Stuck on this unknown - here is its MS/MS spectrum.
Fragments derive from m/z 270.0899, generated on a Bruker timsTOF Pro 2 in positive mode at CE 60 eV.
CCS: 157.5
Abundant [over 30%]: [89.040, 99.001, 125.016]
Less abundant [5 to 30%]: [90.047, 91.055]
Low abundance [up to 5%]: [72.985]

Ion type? [M+H]+. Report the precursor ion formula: C13H17ClNO3+. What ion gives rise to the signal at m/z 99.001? C5H4Cl+. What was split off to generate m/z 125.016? C6H11NO3. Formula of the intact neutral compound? C13H16ClNO3. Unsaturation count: 6. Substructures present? carboxylic acid, methoxy, tertiary amine, benzene ring, pyrrolidine, aryl chloride. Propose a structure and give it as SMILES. COc1ccc(Cl)cc1CN1CCCC1C(=O)O.
